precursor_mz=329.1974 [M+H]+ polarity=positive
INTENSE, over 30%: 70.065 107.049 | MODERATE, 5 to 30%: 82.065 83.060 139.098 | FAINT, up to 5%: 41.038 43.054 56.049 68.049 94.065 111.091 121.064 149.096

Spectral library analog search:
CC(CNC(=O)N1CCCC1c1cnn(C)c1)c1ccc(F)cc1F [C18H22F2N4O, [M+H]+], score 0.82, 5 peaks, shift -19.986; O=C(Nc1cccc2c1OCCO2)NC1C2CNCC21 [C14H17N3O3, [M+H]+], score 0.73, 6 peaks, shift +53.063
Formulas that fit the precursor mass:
C10H26ClFN8O (-0.3 ppm), C18H24N4O2 (+0.6 ppm), C11H24N10S (-1.5 ppm), C13H27F3N4S (-2.2 ppm), C13H24F4N4O (+4.6 ppm); 16 CHNOPSFCl formulas within 5 ppm
Predicted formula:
C18H24N4O2
What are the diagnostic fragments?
107.049 = hydroxybenzyl; 70.065 = pyrrolinium (proline/pyrrolidine immonium)
What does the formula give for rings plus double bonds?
9
Q: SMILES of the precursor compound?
CCCOc1ccc(CCC(=O)N2CCC(n3ccnn3)C2)cc1
Instrument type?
Orbitrap ID-X
CE:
60% (normalized)
